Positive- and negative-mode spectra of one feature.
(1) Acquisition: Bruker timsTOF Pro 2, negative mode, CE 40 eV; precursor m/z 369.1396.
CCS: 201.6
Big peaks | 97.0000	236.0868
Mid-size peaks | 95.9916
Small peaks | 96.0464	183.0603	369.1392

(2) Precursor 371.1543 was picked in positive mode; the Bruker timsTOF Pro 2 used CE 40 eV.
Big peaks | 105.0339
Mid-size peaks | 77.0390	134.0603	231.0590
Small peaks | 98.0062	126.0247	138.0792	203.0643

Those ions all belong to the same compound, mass 370.1469 from 369.1396 as [M-H]-; 370.1470 from 371.1543 as [M+H]+.
{"formula": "C19H22N4O2S", "fragments": "from the [M+H]+ precursor, 231.0590 C12H11N2OS+, 134.0603 C8H8NO+, 105.0339 C7H5O+, 98.0062 C4H4NS+, 77.0390 C6H5+", "smiles": "O=C(NCc1nc(CN2CCN3C(=O)CCC3C2)cs1)c1ccccc1"}
